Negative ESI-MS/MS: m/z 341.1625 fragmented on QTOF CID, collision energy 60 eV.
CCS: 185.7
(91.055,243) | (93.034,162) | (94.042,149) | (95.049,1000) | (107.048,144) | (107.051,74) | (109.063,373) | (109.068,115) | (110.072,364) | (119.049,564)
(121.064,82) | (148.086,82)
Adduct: [M-H]-
Candidate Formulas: C18H22N4O3 (+1.7 ppm), C16H27N2O4P (-3.1 ppm), C15H26ClF3N2O (+3.5 ppm), C15H28F2O4S (+6.3 ppm), C16H21F3N4O (+8.9 ppm); 47 CHNOPSFCl formulas within 10 ppm
Formula: C18H22N4O3
Smiles: CCc1nnc2n1CC(NC(=O)CCc1ccc3c(c1)OCO3)CC2
